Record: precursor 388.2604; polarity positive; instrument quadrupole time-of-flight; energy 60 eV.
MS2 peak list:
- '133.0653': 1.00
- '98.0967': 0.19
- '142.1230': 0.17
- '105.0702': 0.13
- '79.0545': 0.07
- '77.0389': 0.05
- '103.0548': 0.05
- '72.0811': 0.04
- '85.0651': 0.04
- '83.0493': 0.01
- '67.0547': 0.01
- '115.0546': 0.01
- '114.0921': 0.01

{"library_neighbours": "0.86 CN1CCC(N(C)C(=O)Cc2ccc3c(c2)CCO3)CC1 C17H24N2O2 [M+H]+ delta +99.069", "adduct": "[M+H]+", "candidate_formulas": "C12H34FN9O2S (-2.3 ppm), C22H33N3O3 (+2.4 ppm), C22H36ClF2N (+6.9 ppm); 31 CHNOPSFCl formulas within 10 ppm", "formula": "C22H33N3O3", "smiles": "CCN(CC(=O)N1CCN(Cc2ccc3c(c2)CCO3)CC1)CC1CCCO1"}
